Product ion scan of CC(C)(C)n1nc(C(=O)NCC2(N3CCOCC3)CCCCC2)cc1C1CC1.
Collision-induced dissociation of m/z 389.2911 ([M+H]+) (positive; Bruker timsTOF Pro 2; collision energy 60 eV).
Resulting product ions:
67.0543; 2 "C5H7+"
77.0386; 8 "C6H5+"
88.0759; 3 "C4H10NO+"
95.0859; 12 "C7H11+"
112.1129; 3 "C7H14N+"
135.0558; 100 "C7H7N2O+"
152.0822; 3 "C7H10N3O+"
Ion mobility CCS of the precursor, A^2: 203.8
